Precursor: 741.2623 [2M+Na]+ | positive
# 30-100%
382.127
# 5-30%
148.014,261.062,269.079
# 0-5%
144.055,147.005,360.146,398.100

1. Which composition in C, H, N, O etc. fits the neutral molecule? C19H21NO6
2. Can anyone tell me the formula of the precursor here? C38H42N2NaO12+
3. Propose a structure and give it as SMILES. Cc1ccc(OCc2ccc(C(=O)N3CCOCC3C(=O)O)o2)c(C)c1
4. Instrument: Bruker timsTOF Pro 2
5. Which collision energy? 20/40/60 eV combined
6. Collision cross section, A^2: 251.7
